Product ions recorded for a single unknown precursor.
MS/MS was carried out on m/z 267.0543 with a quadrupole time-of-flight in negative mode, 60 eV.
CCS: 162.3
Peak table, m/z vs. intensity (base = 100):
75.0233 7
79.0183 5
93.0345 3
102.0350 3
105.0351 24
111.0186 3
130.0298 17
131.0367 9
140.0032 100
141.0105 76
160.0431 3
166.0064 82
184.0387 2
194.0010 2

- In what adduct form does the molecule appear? [M-H]-
- Which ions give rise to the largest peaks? 166.0064 C8H5ClNO-, 141.0105 C7H6ClO-, 140.0032 C7H5ClO-, 130.0298 C8H4NO-, 105.0351 C7H5O-
- Composition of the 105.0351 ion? C7H5O-
- MolecularFormula: C12H13ClN2O3
- Count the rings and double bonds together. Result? 7
- Functional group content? amide, phenol, benzene ring, aryl chloride
- Structure, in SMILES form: Cc1cc(O)c(Cl)cc1C(=O)NC1(C(N)=O)CC1
